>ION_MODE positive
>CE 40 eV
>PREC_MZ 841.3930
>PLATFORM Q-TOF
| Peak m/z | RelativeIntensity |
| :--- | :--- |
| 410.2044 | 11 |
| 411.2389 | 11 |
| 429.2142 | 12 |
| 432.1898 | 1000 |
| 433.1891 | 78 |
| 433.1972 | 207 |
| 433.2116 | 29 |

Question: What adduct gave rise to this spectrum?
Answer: [2M+Na]+
Question: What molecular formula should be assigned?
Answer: C23H27N3O4
Question: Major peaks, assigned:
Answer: 432.1898 C23H27N3NaO4+
Question: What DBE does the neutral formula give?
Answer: 12
